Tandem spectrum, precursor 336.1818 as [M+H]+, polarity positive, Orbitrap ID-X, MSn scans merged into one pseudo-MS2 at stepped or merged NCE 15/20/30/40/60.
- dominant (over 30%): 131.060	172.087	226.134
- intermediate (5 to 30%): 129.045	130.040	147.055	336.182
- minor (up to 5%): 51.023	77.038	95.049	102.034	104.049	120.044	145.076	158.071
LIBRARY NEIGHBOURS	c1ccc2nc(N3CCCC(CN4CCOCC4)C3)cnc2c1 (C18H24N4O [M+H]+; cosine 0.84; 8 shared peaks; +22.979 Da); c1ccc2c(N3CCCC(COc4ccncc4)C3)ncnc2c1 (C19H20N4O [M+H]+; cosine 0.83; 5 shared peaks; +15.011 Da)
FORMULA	C19H21N5O
SMILES	Cc1cnc(OCC2CCCN(c3cnc4ccccc4n3)C2)nc1
